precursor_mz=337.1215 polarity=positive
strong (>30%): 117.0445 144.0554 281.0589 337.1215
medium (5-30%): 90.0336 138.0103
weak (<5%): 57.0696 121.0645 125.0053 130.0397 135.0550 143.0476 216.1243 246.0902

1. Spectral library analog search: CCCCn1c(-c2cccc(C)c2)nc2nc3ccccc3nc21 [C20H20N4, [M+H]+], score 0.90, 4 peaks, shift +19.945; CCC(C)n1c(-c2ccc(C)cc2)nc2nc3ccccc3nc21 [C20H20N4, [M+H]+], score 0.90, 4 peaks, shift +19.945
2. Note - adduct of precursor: [M+H]+
3. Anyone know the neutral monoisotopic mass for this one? 336.1142
4. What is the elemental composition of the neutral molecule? C19H17ClN4
5. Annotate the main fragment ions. 281.0589 C15H10ClN4+
6. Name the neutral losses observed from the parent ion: C4H8 (butene) to 281.0589
7. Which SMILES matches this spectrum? CC(C)Cn1c(-c2cccc(Cl)c2)nc2nc3ccccc3nc21
8. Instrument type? Orbitrap ID-X, MSn scans merged into one pseudo-MS2
9. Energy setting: NCE 20/40/45/60 merged
